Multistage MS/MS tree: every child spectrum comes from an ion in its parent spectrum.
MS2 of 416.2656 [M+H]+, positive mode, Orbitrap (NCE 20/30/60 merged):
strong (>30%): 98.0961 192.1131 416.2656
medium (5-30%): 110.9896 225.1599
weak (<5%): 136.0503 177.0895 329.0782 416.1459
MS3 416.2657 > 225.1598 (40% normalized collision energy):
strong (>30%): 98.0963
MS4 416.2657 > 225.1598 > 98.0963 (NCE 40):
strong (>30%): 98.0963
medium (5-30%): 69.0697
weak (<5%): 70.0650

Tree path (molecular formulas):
C22H34N5O3+ -(C10H13N3O)-> C12H21N2O2+ -(C6H9NO2)-> C6H12N+
Question: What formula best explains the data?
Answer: C22H33N5O3
Question: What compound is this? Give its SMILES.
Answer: CC(C)(C)c1cn2nc(OCC3CCN(C(=O)NC4CCOCC4)CC3)ccc2n1
